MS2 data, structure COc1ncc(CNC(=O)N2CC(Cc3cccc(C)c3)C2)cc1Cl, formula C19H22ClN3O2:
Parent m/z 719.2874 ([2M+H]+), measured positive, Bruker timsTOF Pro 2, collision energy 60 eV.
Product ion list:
m/z 143.0866[66] [C11H11+]  144.0222[19] [C6H7ClNO+]  145.1019[85] [C11H13+]  156.0220[100] [C7H7ClNO+]  199.0275[78] [C8H8ClN2O2+]  360.1469[45] [C19H23ClN3O2+].
Ion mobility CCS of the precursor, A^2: 261.9
